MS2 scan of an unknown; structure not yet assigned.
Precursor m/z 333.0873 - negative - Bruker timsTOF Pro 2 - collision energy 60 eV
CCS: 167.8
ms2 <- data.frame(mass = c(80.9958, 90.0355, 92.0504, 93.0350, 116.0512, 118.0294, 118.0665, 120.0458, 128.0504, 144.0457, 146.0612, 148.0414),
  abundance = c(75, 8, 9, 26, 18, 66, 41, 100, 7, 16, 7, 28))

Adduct [M-H]- -> M = 333.0873 + 1.0073 = 334.0946 Da
formula_candidates=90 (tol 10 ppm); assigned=C14H14F4N2O3; error=+1.6 ppm; rdbe=7
Product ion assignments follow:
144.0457 C9H6NO-, loss of C5H7F4NO2
120.0458 C7H6NO-, loss of C7H7F4NO2
118.0665 C8H8N-, loss of C6H5F4NO3
118.0294 C7H4NO-, loss of C7H9F4NO2
116.0512 C5H7FNO-, loss of C9H6F3NO2
93.0350 C6H5O-, loss of C8H8F4N2O2
80.9958 C2F3-, loss of C12H13FN2O3
Observed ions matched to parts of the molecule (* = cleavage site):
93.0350 *Oc1ccccc1*
Output: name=2,2,3,3-tetrafluoro-N-[3-(3-oxo-3,4-dihydro-2H-1,4-benzoxazin-4-yl)propyl]propanamide; formula=C14H14F4N2O3; smiles=O=C1COc2ccccc2N1CCCNC(=O)C(F)(F)C(F)F
